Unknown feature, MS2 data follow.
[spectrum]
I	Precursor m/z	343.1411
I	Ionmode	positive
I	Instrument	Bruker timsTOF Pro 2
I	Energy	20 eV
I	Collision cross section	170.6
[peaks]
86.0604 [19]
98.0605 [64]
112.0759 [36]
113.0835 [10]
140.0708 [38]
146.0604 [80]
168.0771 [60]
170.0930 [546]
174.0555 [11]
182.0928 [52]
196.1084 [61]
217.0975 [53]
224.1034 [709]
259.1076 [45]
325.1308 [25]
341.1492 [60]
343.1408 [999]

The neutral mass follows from [M+H]+ as 343.1411 - 1.0073 = 342.1338 Da.
Of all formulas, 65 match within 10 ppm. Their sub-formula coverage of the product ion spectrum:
C10H18N10O2S +1.0 ppm, 97%
C17H18N4O4 +3.0 ppm, 97%
C15H15FN8O -4.3 ppm, 97%
Fragment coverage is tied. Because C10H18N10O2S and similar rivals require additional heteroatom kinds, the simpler C17H18N4O4 is chosen (+3.0 ppm; RDBE 11).
Major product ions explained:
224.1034 C10H14N3O3+, loss of C7H5NO
217.0975 C12H13N2O2+, loss of C5H6N2O2
196.1084 C9H14N3O2+, loss of C8H5NO2
170.0930 C7H12N3O2+, loss of C10H7NO2
168.0771 C7H10N3O2+, loss of C10H9NO2
146.0604 C9H8NO+, loss of C8H11N3O3
98.0605 C5H8NO+, loss of C12H11N3O3
Substructures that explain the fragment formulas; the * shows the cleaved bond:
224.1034 *C(C)C(=O)N1CCOC(c2nnc(C)o2)C1
170.0930 *N1CCOC(c2nnc(C)o2)C1
168.0771 *N1CCOC(c2nnc(C)o2)C1
146.0604 *C(C)Oc1ccccc1C#N
Answer: C17H18N4O4, c1ccc(C#N)c(OC(C)C(=O)N2CCOC(c3nnc(C)o3)C2)c1
Caveat: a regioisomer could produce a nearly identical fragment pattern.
